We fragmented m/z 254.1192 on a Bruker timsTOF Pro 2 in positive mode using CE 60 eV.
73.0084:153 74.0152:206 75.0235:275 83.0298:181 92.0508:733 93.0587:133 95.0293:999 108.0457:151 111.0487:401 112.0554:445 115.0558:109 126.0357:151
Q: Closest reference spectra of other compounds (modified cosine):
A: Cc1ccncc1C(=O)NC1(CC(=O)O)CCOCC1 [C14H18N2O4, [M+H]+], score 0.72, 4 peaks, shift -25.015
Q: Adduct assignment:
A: [M+H]+
Q: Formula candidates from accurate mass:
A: C6H16FN7OS (-0.7 ppm), C13H16FNO3 (+2.0 ppm), C10H21Cl2N3 (+2.6 ppm), C13H19NO2S (-6.8 ppm); 16 CHNOPSFCl formulas within 10 ppm
Q: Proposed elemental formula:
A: C13H16FNO3
Q: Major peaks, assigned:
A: 126.0357 C6H5FNO+; 112.0554 C6H7FN+; 111.0487 C6H6FN+; 95.0293 C6H4F+; 75.0235 C6H3+; 74.0152 C6H2+
Q: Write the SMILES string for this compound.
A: N(C(=O)C(CC)CC)c1ccc(C(=O)O)cc1F
Q: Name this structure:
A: 4-(2-ethylbutanamido)-3-fluorobenzoic acid
